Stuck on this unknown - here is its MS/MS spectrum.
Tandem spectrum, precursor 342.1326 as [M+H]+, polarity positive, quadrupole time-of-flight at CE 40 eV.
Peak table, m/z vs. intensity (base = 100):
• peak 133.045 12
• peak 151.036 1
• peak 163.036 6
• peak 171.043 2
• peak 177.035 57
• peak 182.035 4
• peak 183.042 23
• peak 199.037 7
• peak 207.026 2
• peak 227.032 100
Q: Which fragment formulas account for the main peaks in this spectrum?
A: 227.032 C11H6F3O2+; 199.037 C10H6F3O+; 183.042 C10H6F3+; 182.035 C10H5F3+; 163.036 C7H6F3O+
Q: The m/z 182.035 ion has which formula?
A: C10H5F3+
Q: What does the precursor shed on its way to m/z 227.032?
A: C6H13NO
Q: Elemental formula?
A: C17H18F3NO3
Q: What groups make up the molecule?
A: amide; benzene ring; trifluoromethyl
Q: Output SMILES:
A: c1cccc2c1OC(C(F)(F)F)C(C(=O)NC(C)C1CCOC1)=C2
Q: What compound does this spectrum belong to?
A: N-[1-(oxolan-3-yl)ethyl]-2-(trifluoromethyl)-2H-chromene-3-carboxamide
